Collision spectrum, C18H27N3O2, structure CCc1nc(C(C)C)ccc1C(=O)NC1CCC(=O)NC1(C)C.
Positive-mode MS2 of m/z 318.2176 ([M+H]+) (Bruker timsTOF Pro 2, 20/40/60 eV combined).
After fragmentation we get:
mz,intensity
318.218,80
194.119,3
193.134,9
176.108,100
161.084,8
160.076,10
148.112,27
133.089,22
132.081,18
120.081,4
106.066,3
93.071,2
